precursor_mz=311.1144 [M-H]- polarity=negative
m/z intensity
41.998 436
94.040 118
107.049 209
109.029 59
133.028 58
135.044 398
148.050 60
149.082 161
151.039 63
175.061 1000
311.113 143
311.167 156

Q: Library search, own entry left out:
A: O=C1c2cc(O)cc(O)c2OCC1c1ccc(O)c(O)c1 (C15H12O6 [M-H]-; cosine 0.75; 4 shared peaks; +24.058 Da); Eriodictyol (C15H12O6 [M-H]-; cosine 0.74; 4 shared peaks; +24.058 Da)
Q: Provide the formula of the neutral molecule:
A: C16H16N4O3
Q: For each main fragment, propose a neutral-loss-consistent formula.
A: 175.061 C8H7N4O-, 149.082 C7H9N4-, 107.049 C7H7O-, 94.040 C4H4N3-, 41.998 CNO-
Q: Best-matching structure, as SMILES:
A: O=C(Cc1ccc2c(c1)OCO2)N1CC(Nc2ccncn2)C1
Q: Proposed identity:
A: 2-(2H-1,3-benzodioxol-5-yl)-1-{3-[(pyrimidin-4-yl)amino]azetidin-1-yl}ethan-1-one
Q: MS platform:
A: Orbitrap ID-X
Q: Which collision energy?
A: 20% (normalized)
